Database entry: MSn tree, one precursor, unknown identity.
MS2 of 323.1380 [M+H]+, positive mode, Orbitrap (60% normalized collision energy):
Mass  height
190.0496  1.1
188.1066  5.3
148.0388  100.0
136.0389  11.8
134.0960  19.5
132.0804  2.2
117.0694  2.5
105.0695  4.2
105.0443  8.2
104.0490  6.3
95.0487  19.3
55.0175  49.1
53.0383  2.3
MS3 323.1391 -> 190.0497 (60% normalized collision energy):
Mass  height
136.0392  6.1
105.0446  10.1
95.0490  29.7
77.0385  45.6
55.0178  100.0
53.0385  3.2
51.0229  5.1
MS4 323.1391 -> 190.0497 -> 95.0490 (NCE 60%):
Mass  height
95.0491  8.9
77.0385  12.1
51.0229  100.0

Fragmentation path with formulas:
C19H19N2O3+ -(C9H11N)-> C10H8NO3+ -(C4HNO2)-> C6H7O+
1. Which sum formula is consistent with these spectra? C19H18N2O3
2. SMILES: c1ccc2c(c1)CN(C(=O)CCn1c(=O)oc3ccccc31)CC2
3. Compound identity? 3-(3-(3,4-dihydroisoquinolin-2(1H)-yl)-3-oxopropyl)benzo[d]oxazol-2(3H)-one
